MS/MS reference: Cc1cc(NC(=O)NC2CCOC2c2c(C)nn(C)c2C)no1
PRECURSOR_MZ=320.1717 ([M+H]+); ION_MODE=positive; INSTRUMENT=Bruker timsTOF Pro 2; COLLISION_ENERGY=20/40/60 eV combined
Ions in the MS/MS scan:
m/z (Th)     Rel. Int.    annotation
--------------------------------------
86.0601      16           C4H8NO+
97.0397      10           C4H5N2O+
99.0556      14           C4H7N2O+
109.0761     6            C6H9N2+
111.0918     22           C6H11N2+
123.0917     14           C7H11N2+
125.0347     29           C5H5N2O2+
178.1337     6            C10H16N3+
179.1181     6            C10H15N2O+
180.0767     6            C8H10N3O2+
192.1134     7            C10H14N3O+
196.1448     16           C10H18N3O+
204.1136     9            C11H14N3O+
210.0878     100          C9H12N3O3+
222.1241     37           C11H16N3O2+
320.1723     12           C15H22N5O3+
CCS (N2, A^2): 177.6
